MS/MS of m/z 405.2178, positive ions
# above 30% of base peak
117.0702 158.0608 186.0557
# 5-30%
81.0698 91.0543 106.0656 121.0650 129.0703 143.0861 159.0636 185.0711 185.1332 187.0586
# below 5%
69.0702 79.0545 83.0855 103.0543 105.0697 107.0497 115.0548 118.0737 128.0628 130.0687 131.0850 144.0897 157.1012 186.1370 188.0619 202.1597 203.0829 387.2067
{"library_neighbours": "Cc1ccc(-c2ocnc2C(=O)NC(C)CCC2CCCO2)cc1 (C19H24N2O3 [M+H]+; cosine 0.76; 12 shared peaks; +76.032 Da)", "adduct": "[M+H]+", "candidate_formulas": "C18H33F4O3P (+0.4 ppm), C25H28N2O3 (+1.3 ppm), C22H29FN2O4 (-1.5 ppm), C25H31ClF2 (+5.7 ppm), C14H34ClFN6O2S (-7.7 ppm); 86 CHNOPSFCl formulas within 10 ppm", "formula": "C25H28N2O3", "diagnostic_ions": "91.0543 = benzyl/tropylium", "groups": "amide, alcohol, benzene ring, pyridine", "smiles": "O=C(Cc1cc2ccccc2[nH]c1=O)NC(c1ccccc1)C1(CO)CCCCC1", "instrument": "Bruker timsTOF Pro 2", "collision_energy": "40 eV", "ccs": "203.7"}
